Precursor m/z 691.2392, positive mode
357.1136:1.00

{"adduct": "[2M+Na]+", "formula": "C16H16F2N4O2", "instrument": "Bruker timsTOF Pro 2", "collision_energy": "40 eV", "ccs": "251.1"}
